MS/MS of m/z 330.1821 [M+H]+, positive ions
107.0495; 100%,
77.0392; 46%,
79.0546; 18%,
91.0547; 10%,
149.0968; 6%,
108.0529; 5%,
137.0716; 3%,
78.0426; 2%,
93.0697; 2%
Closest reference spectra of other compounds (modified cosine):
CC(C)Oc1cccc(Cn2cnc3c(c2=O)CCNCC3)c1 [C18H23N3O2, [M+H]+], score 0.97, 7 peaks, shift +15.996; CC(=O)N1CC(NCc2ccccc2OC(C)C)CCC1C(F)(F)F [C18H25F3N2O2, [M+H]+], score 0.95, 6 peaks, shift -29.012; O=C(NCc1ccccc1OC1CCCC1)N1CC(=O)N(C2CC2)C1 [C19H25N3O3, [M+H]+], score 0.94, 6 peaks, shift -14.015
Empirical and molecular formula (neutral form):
C18H23N3O3
Structure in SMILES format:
CCCOc1cccc(CNC(=O)Cn2cc3c(n2)CCOC3)c1
Instrument:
Bruker timsTOF Pro 2
Which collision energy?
60 eV
